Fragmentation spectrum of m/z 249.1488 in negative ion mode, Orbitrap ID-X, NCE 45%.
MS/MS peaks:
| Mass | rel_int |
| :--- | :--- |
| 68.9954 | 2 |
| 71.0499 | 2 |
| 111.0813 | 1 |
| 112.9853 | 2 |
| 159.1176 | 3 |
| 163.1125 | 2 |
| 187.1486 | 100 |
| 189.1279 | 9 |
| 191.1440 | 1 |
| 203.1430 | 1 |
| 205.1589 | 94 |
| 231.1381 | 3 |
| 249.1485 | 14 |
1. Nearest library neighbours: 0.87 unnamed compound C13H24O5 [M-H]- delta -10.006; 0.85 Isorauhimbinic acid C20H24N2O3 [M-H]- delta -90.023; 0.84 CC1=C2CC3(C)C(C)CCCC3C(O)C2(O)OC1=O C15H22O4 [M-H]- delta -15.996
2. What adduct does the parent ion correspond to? [M-H]-
3. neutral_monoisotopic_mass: 250.1569
4. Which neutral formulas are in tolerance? C10H23ClN4O (+0.1 ppm), C9H23N4O2P (+0.9 ppm), C8H19FN6O2 (+2.9 ppm), C15H22O3 (-3.3 ppm); 5 CHNOPSFCl formulas within 5 ppm
5. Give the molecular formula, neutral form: C15H22O3
6. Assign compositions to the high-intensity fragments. 231.1381 C15H19O2-; 205.1589 C14H21O-; 189.1279 C13H17O-; 187.1486 C14H19-; 159.1176 C12H15-
7. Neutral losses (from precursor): H2O (water) to 231.1381, CO2 (carbon dioxide) to 205.1589
8. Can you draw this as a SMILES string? CC1CCC2C(C(=O)O)=CC3(O)CC(C)(C)CC123
